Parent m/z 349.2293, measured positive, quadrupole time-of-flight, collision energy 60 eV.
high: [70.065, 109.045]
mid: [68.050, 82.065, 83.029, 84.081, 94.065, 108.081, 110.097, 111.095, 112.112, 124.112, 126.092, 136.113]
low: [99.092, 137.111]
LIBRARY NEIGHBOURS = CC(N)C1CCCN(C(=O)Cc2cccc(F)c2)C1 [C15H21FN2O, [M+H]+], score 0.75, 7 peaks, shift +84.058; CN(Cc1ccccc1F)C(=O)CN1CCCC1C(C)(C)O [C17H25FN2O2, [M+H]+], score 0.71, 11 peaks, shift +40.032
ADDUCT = [M+H]+
CANDIDATE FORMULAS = C17H30F2N2O3 (-1.2 ppm), C20H29FN2O2 (+2.1 ppm), C15H30ClFN6 (+4.5 ppm), C16H25FN8 (+9.8 ppm); 23 CHNOPSFCl formulas within 10 ppm
FORMULA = C20H29FN2O2
SMILES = c1cccc(COC2CCN(C3CCCN(C(C)C)C3=O)CC2)c1F
